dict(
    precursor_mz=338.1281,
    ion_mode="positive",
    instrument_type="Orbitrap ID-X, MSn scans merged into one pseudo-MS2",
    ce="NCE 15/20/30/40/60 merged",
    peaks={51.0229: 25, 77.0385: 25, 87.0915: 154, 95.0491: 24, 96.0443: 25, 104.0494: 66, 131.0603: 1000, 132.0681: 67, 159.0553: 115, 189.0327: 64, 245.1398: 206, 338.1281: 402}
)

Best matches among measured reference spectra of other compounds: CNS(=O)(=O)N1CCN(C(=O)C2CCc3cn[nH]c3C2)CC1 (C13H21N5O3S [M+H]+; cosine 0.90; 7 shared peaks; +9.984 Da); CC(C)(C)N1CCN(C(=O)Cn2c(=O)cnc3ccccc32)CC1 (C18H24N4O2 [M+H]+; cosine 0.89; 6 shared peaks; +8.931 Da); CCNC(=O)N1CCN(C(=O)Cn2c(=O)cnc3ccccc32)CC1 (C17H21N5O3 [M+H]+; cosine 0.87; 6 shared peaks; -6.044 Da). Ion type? [M+H]+. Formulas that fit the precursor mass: C14H19N5O3S (-0.1 ppm), C14H25ClNO4P (-0.4 ppm), C12H21F2N5S2 (+0.5 ppm), C22H15N3O (-2.0 ppm), C9H14F3N9O2 (-4.2 ppm); 29 CHNOPSFCl formulas within 5 ppm. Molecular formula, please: C14H19N5O3S. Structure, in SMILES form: CNS(=O)(=O)N1CCN(C(=O)Cc2c[nH]c3ncccc23)CC1.
